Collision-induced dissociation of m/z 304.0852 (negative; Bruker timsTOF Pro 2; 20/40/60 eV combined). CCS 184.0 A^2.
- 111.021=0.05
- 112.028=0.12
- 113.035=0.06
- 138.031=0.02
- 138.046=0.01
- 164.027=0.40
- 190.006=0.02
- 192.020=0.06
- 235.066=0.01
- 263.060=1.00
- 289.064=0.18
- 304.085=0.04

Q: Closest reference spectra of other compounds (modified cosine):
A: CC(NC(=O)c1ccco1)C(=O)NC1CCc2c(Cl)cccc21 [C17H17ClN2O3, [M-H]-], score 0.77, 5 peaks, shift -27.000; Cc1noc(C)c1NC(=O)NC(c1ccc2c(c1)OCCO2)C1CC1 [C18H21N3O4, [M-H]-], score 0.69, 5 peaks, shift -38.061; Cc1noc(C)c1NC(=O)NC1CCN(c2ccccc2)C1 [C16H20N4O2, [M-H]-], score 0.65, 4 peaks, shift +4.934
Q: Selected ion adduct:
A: [M-H]-
Q: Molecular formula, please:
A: C15H16ClN3O2
Q: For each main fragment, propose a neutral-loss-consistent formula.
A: 289.064 C14H12ClN3O2-; 263.060 C13H12ClN2O2-; 164.027 C9H7ClN-
Q: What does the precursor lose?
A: CH3 (a methyl radical) to 289.064, C2H3N (acetonitrile) to 263.060
Q: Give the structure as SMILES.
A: Cc1noc(C)c1NC(=O)NC1CCc2c(Cl)cccc21
